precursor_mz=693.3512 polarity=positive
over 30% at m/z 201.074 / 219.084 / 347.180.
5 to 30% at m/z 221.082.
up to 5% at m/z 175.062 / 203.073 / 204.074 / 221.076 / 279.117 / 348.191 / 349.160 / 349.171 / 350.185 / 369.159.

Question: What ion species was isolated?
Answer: [2M+H]+
Question: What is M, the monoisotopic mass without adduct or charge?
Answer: 346.1715
Question: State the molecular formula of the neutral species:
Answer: C19H26N2O2S
Question: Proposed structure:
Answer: Cc1ccc(SC2CCCC2)c(C(=O)NC2CCC(=O)N(C)C2)c1
Question: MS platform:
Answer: Bruker timsTOF Pro 2
Question: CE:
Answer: 40 eV
Question: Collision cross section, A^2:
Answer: 255.0
